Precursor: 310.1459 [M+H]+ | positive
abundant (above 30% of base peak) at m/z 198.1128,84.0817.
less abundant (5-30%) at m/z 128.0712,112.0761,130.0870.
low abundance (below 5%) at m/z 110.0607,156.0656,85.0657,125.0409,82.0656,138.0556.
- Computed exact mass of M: 309.1376
- State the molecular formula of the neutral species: C16H20FNO4
- Which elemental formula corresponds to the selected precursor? C16H21FNO4+
- Major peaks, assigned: 198.1128 C10H16NO3+, 130.0870 C6H12NO2+, 128.0712 C6H10NO2+, 112.0761 C6H10NO+, 84.0817 C5H10N+
- How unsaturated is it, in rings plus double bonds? 7
- What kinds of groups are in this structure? carboxylic acid; amide; benzene ring; pyrrolidine; aryl fluoride
- Proposed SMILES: CC1(C(=O)O)CCN(C(=O)CCCOc2ccc(F)cc2)C1
- Instrument: Bruker timsTOF Pro 2
- Collision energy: 40 eV
- Collision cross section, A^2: 174.1
